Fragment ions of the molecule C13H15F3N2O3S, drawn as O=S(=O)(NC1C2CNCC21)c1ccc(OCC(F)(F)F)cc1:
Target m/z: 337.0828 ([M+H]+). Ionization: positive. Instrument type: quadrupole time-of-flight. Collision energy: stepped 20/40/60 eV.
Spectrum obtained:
# S (> 30 %)
82.065,238.999,308.057
# M (5–30 %)
68.049,69.057,83.030,92.026,111.024,127.035,175.037,191.032,203.043,223.004,240.030,310.054,337.083
# W (≤ 5 %)
77.038,80.050,163.038,240.996
Ion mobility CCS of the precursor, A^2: 187.3
